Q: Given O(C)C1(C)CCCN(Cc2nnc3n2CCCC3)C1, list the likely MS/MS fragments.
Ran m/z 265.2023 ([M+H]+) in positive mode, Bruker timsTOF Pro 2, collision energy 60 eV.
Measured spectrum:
79.055 0.09, 81.070 0.08, 82.065 0.24, 84.081 0.64, 94.065 0.13, 95.073 0.13,
96.081 0.13, 97.088 0.14, 98.097 0.31, 110.097 1.00, 112.112 0.66, 142.123 0.26
Ion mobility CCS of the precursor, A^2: 162.1
